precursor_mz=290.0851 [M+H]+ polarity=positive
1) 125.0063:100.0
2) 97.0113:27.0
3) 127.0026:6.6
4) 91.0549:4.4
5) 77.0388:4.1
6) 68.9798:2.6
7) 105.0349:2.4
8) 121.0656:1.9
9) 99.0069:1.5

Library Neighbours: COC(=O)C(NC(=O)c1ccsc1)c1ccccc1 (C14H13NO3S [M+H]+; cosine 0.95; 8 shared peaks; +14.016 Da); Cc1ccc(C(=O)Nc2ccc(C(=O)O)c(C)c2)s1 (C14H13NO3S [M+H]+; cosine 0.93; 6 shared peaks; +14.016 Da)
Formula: C15H15NO3S
Fragments: 125.0063 C6H5OS+, 97.0113 C5H5S+, 91.0549 C7H7+
Diagnostic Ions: 91.0549 = benzyl/tropylium; 77.0388 = phenyl
Smiles: COC(=O)C(NC(=O)c1ccc(C)s1)c1ccccc1
Instrument: Bruker timsTOF Pro 2
Collision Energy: 60 eV
Ccs: 163.4
